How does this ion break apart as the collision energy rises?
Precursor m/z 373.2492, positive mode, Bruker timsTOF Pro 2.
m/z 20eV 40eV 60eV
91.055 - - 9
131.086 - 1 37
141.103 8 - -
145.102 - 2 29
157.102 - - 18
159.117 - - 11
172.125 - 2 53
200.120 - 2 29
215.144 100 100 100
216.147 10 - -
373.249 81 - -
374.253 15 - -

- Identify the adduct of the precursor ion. [M+H]+
- Label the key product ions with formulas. 215.144 C15H19O+; 200.120 C14H16O+; 172.125 C13H16+; 159.117 C12H15+; 157.102 C12H13+; 145.102 C11H13+; 131.086 C10H11+
- Molecular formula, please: C22H32N2O3
- Any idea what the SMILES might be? CC(=O)NCC1CN(C(=O)c2ccc3c(c2)C(C)(C)CCC3(C)C)CCO1
